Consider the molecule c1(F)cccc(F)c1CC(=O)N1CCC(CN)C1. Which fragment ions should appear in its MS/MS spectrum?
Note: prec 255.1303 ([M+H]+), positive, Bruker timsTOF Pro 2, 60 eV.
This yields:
77.0383 4 C6H5+
84.0807 6 C5H10N+
101.0200 19
107.0290 14 C7H4F+
127.0357 100 C7H5F2+
